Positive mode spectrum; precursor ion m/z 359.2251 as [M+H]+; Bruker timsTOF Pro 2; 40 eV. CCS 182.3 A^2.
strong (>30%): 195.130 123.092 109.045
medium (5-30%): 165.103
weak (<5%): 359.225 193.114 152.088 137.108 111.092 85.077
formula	C20H27FN4O
smiles	Cc1nn(C)c(C)c1CCC(=O)N1CCN(Cc2ccccc2F)CC1
